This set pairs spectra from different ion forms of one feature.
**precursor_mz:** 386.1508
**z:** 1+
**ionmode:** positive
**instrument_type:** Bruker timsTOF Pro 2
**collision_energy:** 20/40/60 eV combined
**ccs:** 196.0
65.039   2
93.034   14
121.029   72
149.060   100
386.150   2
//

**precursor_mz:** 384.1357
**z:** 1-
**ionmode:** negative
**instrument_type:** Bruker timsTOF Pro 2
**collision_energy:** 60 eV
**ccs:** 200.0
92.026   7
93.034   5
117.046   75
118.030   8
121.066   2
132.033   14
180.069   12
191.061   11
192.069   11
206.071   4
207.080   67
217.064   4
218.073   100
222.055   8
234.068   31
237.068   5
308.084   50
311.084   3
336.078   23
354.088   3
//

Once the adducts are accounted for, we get 385.1435 from 386.1508 as [M+H]+; 385.1430 from 384.1357 as [M-H]-.
Elemental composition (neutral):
C23H19N3O3
Formula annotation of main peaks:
from the [M-H]- precursor, 336.078 C21H10N3O2-; 308.084 C20H10N3O-; 234.068 C14H8N3O-; 218.073 C14H8N3-; 117.046 C7H5N2-
Putative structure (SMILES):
CCOc1ccccc1C(=O)Nc1ccccc1-c1nc2ccccc2nc1O
